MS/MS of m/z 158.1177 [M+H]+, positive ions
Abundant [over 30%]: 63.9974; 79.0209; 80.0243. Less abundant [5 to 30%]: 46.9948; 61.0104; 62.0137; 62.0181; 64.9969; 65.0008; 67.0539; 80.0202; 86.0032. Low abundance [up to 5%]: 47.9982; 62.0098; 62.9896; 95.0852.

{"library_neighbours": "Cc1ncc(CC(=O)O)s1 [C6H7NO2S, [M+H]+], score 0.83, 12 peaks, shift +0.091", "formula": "C8H15NO2", "instrument": "Orbitrap ID-X", "collision_energy": "NCE 60%"}
